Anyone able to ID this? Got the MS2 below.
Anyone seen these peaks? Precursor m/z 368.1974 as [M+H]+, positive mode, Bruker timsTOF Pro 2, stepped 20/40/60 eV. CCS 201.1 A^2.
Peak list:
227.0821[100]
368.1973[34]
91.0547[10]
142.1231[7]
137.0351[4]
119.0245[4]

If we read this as [M+H]+, the neutral should be 368.1974 - 1.0073 = 367.1901 Da.
Considering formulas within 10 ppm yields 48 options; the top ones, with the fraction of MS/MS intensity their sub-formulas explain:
C21H25N3O3 +1.4 ppm, 100%
C11H23F2N9O3 +2.5 ppm, 94%
C16H26ClN7O +3.8 ppm, 97%
Taking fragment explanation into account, C21H25N3O3 ranks highest (+1.4 ppm; RDBE 11).
Annotated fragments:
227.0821 C13H11N2O2+, loss of C8H15NO
142.1231 C8H16NO+, loss of C13H10N2O2
137.0351 C6H5N2O2+, loss of C15H21NO
119.0245 C6H3N2O+, loss of C15H23NO2
91.0547 C7H7+, loss of C14H19N3O3
Portions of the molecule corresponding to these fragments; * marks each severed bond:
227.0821 *C(=O)Nc1ccc(Oc2ccc(C)cc2)nc1
142.1231 *N1CCC(C2CCOC2)C1
137.0351 *Oc1ccc(NC(*)=O)cn1
119.0245 *C(=O)Nc1ccc(*)nc1
Our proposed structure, Cc1ccc(Oc2ccc(NC(=O)N3CCC(C4CCOC4)C3)cn2)cc1, matches the formula C21H25N3O3.
